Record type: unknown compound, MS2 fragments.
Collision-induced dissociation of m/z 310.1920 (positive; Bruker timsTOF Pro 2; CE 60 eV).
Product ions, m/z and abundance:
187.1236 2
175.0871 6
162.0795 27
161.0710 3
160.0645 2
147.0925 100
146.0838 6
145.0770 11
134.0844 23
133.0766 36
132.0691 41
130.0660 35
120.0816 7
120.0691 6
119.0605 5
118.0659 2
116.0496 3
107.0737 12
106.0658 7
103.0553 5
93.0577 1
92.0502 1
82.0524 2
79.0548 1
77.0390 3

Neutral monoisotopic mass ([M+H]+): 310.1920 - 1.0073 = 309.1847 Da
Accurate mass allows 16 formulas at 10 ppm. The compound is C19H23N3O (+2.0 ppm, 10 rings plus double bonds).
Peak-by-peak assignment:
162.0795 C9H10N2O+, loss of C10H14N
147.0925 C9H11N2+, loss of C10H13NO
145.0770 C9H9N2+, loss of C10H15NO
134.0844 C8H10N2+, loss of C11H14NO
133.0766 C8H9N2+, loss of C11H15NO
132.0691 C8H8N2+, loss of C11H16NO
130.0660 C9H8N+, loss of C10H16N2O
107.0737 C7H9N+, loss of C12H15N2O
106.0658 C7H8N+, loss of C12H16N2O
Portions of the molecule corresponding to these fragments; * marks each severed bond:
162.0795 *Nc1ccc2c(c1)CCC(=O)N2*
107.0737 *Cc1ccc(C)cn1
106.0658 *Cc1ccc(C)cn1
Best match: 6-{[(5-methylpyridin-2-yl)methyl]amino}-1-propyl-1,2,3,4-tetrahydroquinolin-2-one (C19H23N3O), SMILES CCCN1C(=O)CCc2cc(NCc3ccc(C)cn3)ccc21
